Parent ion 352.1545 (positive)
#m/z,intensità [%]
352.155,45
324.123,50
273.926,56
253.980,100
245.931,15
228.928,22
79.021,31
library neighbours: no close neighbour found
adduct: [M+H]+
formula: C14H21N7O2S
fragments: 324.123 C12H18N7O2S+
groups: ester; thiazole
name: ethyl 2-{[4,6-bis(ethylamino)-1,3,5-triazin-2-yl]amino}-4-methyl-1,3-thiazole-5-carboxylate
smiles: CCNc1nc(NCC)nc(Nc2nc(C)c(C(=O)OCC)s2)n1
instrument: Orbitrap ID-X
collision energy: NCE 30
